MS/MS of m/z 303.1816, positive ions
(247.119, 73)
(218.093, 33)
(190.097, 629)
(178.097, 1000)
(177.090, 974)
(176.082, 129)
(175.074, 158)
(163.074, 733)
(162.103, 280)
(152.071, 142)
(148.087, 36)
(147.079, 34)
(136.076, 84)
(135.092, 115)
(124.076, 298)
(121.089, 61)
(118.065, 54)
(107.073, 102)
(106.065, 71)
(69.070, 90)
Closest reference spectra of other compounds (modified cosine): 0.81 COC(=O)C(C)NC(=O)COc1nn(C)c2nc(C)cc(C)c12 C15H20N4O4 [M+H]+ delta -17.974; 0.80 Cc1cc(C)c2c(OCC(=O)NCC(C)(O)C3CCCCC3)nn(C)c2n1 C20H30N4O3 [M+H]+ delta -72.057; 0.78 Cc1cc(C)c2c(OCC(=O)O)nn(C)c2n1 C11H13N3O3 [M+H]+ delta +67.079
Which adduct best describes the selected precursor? [M+H]+
Formulas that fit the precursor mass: C16H22N4O2 (+0.2 ppm), C9H22N10S (-2.1 ppm), C11H25F3N4S (-2.9 ppm), C11H23ClN8 (+3.0 ppm); 10 CHNOPSFCl formulas within 5 ppm
Formula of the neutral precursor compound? C16H22N4O2
Annotate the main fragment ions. 190.097 C10H12N3O+, 178.097 C9H12N3O+, 177.090 C9H11N3O+, 163.074 C8H9N3O+, 124.076 C7H10NO+
How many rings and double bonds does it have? 8
Which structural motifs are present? amide, pyridine, pyrazole
Top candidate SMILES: Cc1cc(C)c2c(OCC(=O)N3CCC3(C)C)nn(C)c2n1
Instrument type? Orbitrap ID-X
Energy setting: NCE 60%
